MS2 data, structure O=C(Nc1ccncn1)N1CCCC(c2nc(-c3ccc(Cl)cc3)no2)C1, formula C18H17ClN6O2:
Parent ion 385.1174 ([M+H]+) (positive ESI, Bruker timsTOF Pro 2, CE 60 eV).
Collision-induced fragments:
84.082	0.171 "C5H10N+"
95.025	0.068 "C4H3N2O+"
111.000	0.131 "C6H4Cl+"
122.036	1.000 "C5H4N3O+"
151.007	0.178 "C7H4ClN2+"
165.022	0.079 "C8H6ClN2+"
179.002	0.244 "C8H4ClN2O+"
